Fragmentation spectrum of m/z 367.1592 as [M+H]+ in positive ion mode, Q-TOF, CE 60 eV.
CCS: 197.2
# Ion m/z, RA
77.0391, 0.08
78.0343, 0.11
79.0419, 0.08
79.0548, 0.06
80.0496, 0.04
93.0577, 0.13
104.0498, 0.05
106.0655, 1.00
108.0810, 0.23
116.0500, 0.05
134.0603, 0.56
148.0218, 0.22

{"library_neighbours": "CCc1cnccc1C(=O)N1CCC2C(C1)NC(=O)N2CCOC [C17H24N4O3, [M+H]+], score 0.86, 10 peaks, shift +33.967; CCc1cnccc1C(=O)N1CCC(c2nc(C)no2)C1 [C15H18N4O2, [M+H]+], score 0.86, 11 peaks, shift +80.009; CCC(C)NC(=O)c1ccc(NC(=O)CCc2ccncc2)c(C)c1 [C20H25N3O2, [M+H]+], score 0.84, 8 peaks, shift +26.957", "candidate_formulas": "C20H22N4OS (+1.3 ppm), C19H26O5S (+5.0 ppm), C16H22N4O6 (-5.5 ppm), C17H18N8O2 (-9.1 ppm); 81 CHNOPSFCl formulas within 10 ppm", "formula": "C20H22N4OS", "diagnostic_ions": "77.0391 = phenyl", "smiles": "n1ccc(C(=O)N2CCN(Cc3nc4ccccc4s3)CC2)c(CC)c1"}
